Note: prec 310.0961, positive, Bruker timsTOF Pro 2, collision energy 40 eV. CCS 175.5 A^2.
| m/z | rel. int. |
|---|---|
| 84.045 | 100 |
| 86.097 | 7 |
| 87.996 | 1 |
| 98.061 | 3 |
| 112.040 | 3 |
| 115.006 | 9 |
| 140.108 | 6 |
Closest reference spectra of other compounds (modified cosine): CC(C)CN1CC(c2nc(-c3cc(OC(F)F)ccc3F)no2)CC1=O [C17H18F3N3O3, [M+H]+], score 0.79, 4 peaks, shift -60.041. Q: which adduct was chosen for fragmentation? [M+H]+. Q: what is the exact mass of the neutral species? 309.0880. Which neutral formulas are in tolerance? C9H19ClF3N3OS (-0.4 ppm), C9H13F2N5O5 (+1.1 ppm), C14H16ClN3O3 (+2.6 ppm); 51 CHNOPSFCl formulas within 10 ppm. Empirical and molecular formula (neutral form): C14H16ClN3O3. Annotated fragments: 140.108 C8H14NO+; 86.097 C5H12N+; 84.045 C4H6NO+. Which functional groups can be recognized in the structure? lactam, furan, aryl chloride. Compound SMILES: CC(C)CN1CC(c2nc(-c3ccc(Cl)o3)no2)CC1=O. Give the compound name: 4-[3-(5-chlorofuran-2-yl)-1,2,4-oxadiazol-5-yl]-1-(2-methylpropyl)pyrrolidin-2-one.
